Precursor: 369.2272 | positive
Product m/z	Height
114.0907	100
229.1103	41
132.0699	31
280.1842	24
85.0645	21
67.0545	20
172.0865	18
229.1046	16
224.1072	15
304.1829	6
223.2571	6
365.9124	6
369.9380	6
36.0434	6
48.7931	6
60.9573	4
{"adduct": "[M+Na]+", "formula": "C19H30N4O2", "precursor_ion": "C19H30N4NaO2+", "fragments": "172.0865 C10H10N3+; 132.0699 C8H8N2+; 114.0907 C6H12NO+; 67.0545 C5H7+", "smiles": "COc1ccccc1N1CCC(NC(=O)N2CCC(N(C)C)C2)CC1", "instrument": "Bruker timsTOF Pro 2", "collision_energy": "40 eV", "ccs": "258.8"}
